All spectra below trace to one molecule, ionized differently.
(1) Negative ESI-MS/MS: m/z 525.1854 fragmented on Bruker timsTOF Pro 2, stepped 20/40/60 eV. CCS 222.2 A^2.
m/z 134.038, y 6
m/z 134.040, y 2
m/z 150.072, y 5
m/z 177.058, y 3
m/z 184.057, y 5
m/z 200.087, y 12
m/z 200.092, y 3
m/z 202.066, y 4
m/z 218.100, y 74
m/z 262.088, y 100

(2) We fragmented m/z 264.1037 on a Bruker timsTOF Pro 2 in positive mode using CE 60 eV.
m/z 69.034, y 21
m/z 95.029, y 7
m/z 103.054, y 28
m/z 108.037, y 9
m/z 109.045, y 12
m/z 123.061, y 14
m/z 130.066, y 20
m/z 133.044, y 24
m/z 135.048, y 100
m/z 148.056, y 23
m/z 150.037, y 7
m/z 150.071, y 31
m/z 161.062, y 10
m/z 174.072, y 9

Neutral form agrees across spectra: 263.0963 from 525.1854 as [2M-H]-; 263.0964 from 264.1037 as [M+H]+.
FORMULA	C14H14FNO3
FRAGMENTS	from the [2M-H]- precursor, 262.088 C14H13FNO3-, 200.087 C13H11FN-, 184.057 C12H7FN-, 150.072 C9H9FN-
SMILES	O=C(O)C1Cc2cc(F)ccc2N(C(=O)C2CC2)C1
NAME	1-cyclopropanecarbonyl-6-fluoro-1,2,3,4-tetrahydroquinoline-3-carboxylic acid
